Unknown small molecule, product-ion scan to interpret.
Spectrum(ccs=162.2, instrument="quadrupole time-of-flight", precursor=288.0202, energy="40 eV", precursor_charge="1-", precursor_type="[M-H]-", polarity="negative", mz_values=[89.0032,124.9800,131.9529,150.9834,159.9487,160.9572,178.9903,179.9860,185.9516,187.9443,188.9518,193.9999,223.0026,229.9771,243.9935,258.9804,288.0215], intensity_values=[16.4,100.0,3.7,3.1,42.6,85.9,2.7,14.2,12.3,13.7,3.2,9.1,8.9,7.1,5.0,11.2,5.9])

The [M-H]- assignment implies a neutral mass of 288.0202 + 1.0073 = 289.0275 Da.
How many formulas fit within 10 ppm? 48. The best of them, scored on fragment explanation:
C12H13Cl2NO3 +0.8 ppm, 100%
C11H13ClNO4P +1.4 ppm, 100%
C7H12FNO8S +2.5 ppm, 85%
C7H11F3N3O2PS +4.5 ppm, 99%
Coverage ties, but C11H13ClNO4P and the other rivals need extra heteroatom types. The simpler C12H13Cl2NO3 is right (+0.8 ppm; RDBE 6).
Fragments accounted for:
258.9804 C10H7Cl2NO3-, loss of C2H5
193.9999 C9H5ClNO2-, loss of C3H7ClO
187.9443 C7H2Cl2O2-, loss of C5H10NO
185.9516 C7H2Cl2NO-, loss of C5H10O2
179.9860 C8H3ClNO2-, loss of C4H9ClO
160.9572 C6H3Cl2O-, loss of C6H9NO2
159.9487 C6H2Cl2O-, loss of C6H10NO2
124.9800 C6H2ClO-, loss of C6H10ClNO2
89.0032 C6HO-, loss of C6H11Cl2NO2
Substructure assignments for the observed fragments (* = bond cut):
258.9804 *C(*)(NC(=O)c1cc(Cl)cc(Cl)c1O)C(C)O
187.9443 *C(=O)c1cc(Cl)cc(Cl)c1O
185.9516 *NC(=O)c1cc(Cl)cc(Cl)c1*
160.9572 *c1cc(Cl)cc(Cl)c1O
What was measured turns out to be c1c(Cl)cc(Cl)c(O)c1C(=O)NC1(C(C)O)CC1, i.e. C12H13Cl2NO3.
Note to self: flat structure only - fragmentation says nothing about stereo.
